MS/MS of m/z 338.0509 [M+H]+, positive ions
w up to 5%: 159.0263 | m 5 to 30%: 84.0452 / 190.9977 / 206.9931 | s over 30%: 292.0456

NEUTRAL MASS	337.0432
CANDIDATE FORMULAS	C12H13F2NO6S (+1.4 ppm), C7H17ClFN5O3S2 (-2.7 ppm), C7H14ClF2N5O4S (+3.9 ppm); 98 CHNOPSFCl formulas within 10 ppm
FORMULA	C12H13F2NO6S
SMILES	COc1cc(F)c(S(=O)(=O)N2CCOC(C(=O)O)C2)cc1F
INSTRUMENT	Bruker timsTOF Pro 2
COLLISION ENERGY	20 eV
CCS	164.0
